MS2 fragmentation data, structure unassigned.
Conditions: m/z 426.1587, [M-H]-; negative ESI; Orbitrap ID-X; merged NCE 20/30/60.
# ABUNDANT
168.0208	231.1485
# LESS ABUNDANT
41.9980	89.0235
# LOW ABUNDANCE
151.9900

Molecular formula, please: C23H26ClN3O3
Exam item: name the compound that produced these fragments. 1-(6-CHLORO-3,4-DIHYDRO-2H-1,4-BENZOXAZINE-4-CARBONYL)-N-(1-PHENYLETHYL)PIPERIDINE-4-CARBOXAMIDE
What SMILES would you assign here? CC(NC(=O)C1CCN(C(=O)N2CCOc3ccc(Cl)cc32)CC1)c1ccccc1
